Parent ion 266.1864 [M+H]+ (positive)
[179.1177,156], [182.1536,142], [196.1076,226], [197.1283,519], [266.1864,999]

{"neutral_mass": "265.1790", "candidate_formulas": "C14H23N3O2 (+0.4 ppm), C7H23N9S (-2.2 ppm), C9H24ClN7 (+3.6 ppm), C11H24FN3O3 (-3.9 ppm)", "formula": "C14H23N3O2", "fragments": "196.1076 C9H14N3O2+, 179.1177 C10H15N2O+", "smiles": "CCC(CC)n1nc(C(=O)N2CC(C)(O)C2)cc1C", "instrument": "Orbitrap ID-X", "collision_energy": "NCE 20%"}
